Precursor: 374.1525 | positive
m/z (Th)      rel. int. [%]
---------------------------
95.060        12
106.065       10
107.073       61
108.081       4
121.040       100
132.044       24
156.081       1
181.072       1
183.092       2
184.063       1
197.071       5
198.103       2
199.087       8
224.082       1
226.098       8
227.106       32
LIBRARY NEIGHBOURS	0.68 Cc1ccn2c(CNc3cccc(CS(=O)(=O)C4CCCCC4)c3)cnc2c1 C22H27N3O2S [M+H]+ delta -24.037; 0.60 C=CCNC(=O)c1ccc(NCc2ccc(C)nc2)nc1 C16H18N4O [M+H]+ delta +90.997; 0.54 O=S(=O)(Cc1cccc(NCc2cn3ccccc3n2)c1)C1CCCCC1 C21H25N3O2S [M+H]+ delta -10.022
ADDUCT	[M+H]+
NEUTRAL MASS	373.1460
CANDIDATE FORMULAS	C16H21F2N3O5 (+0.8 ppm), C17H25F2N3S2 (-1.5 ppm), C19H23N3O3S (-2.1 ppm); 45 CHNOPSFCl formulas within 5 ppm
FORMULA	C19H23N3O3S
GROUPS	sulfone, urea, benzene ring, pyridine
SMILES	O=C(Nc1cccnc1)Nc1cccc(CS(=O)(=O)C2CCCCC2)c1
INSTRUMENT	Orbitrap ID-X
COLLISION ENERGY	NCE 45
